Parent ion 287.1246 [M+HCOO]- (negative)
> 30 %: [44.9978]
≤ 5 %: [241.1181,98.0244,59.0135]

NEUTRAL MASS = 242.1267
FORMULA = C11H18N2O4
FRAGMENTS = 98.0244 C4H4NO2-; 59.0135 C2H3O2-; 44.9978 CHO2-
SMILES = CC(=O)N(O)CCCCCN1C(=O)CCC1=O
NAME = UNII-73HDP58ZFK
INSTRUMENT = Orbitrap ID-X
COLLISION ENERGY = NCE 20
